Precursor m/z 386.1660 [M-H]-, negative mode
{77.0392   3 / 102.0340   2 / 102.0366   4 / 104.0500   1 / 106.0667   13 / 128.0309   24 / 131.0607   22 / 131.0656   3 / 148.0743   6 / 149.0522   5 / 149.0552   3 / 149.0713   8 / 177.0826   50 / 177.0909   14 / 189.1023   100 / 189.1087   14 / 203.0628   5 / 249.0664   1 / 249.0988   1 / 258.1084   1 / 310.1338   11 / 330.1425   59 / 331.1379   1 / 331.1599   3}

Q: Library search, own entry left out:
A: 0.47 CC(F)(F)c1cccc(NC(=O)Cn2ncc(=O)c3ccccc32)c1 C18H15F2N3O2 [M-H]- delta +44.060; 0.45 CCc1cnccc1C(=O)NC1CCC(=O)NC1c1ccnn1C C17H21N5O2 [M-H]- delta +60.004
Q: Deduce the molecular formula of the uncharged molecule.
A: C21H23F2N3O2
Q: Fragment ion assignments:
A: 330.1425 C18H18F2N3O-, 189.1023 C11H13N2O-, 177.0826 C10H10FN2-, 149.0713 C8H9N2O-, 148.0743 C9H10NO-, 131.0607 C8H7N2-, 128.0309 C6H4F2N-, 106.0667 C7H8N-
Q: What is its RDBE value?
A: 11
Q: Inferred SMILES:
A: CCC(=O)N(C)c1ccccc1C(=O)NC1CCN(c2c(F)cccc2F)C1
Q: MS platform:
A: Bruker timsTOF Pro 2
Q: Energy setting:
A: 40 eV
Q: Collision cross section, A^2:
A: 192.4
